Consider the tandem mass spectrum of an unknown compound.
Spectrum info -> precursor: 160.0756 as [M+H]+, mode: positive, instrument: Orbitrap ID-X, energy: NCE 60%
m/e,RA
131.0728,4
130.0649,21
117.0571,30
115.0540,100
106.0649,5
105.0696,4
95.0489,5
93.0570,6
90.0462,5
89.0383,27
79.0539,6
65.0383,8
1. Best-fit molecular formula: C10H9NO
2. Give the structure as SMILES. Nc1cccc(-c2ccco2)c1
3. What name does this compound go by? 3-(furan-2-yl)aniline
